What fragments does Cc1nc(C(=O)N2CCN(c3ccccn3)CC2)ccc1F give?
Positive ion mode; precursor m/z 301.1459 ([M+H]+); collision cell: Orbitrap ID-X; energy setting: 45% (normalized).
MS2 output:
110.040 22 C6H5FN+
121.076 44 C7H9N2+
128.050 99
133.065 8
137.051 30 C7H6FN2+
138.035 22 C7H5FNO+
156.045 58
181.077 100 C9H10FN2O+
207.093 7 C11H12FN2O+
258.104 11 C14H13FN3O+
283.135 7 C16H16FN4+
